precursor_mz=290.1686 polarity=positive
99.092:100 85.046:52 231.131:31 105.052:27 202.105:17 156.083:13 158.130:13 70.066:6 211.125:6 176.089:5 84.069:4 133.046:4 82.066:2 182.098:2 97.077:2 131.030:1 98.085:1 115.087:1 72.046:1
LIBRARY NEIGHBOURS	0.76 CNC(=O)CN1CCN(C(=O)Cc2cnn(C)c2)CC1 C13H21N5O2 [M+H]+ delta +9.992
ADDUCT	[M+H]+
CANDIDATE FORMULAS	C15H25ClFNO (+1.6 ppm), C13H21F2N3O2 (+3.9 ppm), C18H21F2N (-10.0 ppm); 13 CHNOPSFCl formulas within 10 ppm
FORMULA	C13H21F2N3O2
FRAGMENTS	231.131 C11H17F2N2O+; 202.105 C10H14F2NO+; 105.052 C5H7F2+; 99.092 C5H11N2+; 85.046 C5H6F+
SMILES	CNC(=O)CN1CCN(C(=O)C2CCC(F)(F)C2)CC1
INSTRUMENT	Bruker timsTOF Pro 2
COLLISION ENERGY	40 eV
CCS	172.8
